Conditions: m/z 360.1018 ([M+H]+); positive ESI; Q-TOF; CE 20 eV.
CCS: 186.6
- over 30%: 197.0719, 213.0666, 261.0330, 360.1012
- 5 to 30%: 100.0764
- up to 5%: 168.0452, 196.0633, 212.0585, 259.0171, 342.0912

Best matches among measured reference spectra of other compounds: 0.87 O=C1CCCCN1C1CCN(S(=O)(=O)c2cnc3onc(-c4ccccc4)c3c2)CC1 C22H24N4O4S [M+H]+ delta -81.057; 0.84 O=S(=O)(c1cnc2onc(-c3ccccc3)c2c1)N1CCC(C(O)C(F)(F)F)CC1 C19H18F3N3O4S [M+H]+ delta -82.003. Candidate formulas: C12H20F3N3O2S2 (-1.1 ppm), C17H17N3O4S (+1.5 ppm), C12H24Cl2N3O3P (+3.6 ppm), C18H18FN3S2 (+5.3 ppm); 103 CHNOPSFCl formulas within 10 ppm. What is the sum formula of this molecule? C17H17N3O4S. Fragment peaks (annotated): 261.0330 C12H9N2O3S+; 197.0719 C12H9N2O+; 100.0764 C5H10NO+. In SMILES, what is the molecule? c1cccc(-c2noc3ncc(S(=O)(=O)N4CCC(O)CC4)cc23)c1.
